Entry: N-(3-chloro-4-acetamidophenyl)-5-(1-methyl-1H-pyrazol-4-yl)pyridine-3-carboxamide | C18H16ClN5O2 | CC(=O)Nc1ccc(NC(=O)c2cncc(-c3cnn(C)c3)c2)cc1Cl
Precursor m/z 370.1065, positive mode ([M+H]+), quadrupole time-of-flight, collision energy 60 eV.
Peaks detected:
# S (above 30% of base peak)
131.061 [C8H7N2+], 158.072 [C9H8N3+]
# M (5-30%)
77.039 [C6H5+], 90.034 [C6H4N+], 104.050 [C7H6N+], 117.045 [C7H5N2+], 118.053 [C7H6N2+], 143.048, 160.086 [C9H10N3+]
# W (below 5%)
141.022 [C6H6ClN2+], 157.064, 186.067 [C10H8N3O+]
Collision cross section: 185.4
